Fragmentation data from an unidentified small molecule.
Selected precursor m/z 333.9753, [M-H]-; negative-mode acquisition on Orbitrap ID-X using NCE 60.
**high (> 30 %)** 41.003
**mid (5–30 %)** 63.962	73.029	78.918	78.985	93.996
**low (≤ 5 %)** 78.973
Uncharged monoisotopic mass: 334.9827
Major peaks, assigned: 93.996 CH4NO2S-; 78.985 CH3O2S-; 73.029 C3H5O2-; 63.962 O2S-; 41.003 C2HO-
Give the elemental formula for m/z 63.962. O2S-
What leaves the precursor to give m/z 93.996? C10H9BrO2
Elemental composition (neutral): C11H14BrNO4S
Report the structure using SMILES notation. c1cc(Br)ccc1C(CC(=O)OC)NS(C)(=O)=O
